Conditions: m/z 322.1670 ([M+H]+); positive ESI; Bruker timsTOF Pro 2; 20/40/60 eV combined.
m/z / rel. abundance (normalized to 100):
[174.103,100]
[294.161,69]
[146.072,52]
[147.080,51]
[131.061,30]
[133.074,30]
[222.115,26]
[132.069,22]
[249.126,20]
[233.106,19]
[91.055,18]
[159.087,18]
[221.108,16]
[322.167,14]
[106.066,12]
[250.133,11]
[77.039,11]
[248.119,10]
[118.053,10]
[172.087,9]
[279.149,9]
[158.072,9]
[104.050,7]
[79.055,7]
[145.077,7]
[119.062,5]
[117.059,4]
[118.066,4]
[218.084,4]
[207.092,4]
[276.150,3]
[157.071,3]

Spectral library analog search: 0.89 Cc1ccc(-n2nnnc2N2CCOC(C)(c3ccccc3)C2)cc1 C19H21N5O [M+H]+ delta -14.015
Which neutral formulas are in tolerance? C18H19N5O (+2.4 ppm), C17H23NO5 (+6.5 ppm), C15H25F2NO2S (+7.2 ppm), C9H22F3N5O4 (-8.3 ppm); 26 CHNOPSFCl formulas within 10 ppm
Molecular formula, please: C18H19N5O
What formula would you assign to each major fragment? 147.080 C10H11O+; 106.066 C7H8N+; 104.050 C7H6N+; 91.055 C7H7+; 77.039 C6H5+
Diagnostic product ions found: 91.055 = benzyl/tropylium, 77.039 = phenyl
Count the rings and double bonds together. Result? 12
Substructures: benzene ring; morpholine
2D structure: Cc1ccc(-n2nnnc2N2CCOC(c3ccccc3)C2)cc1
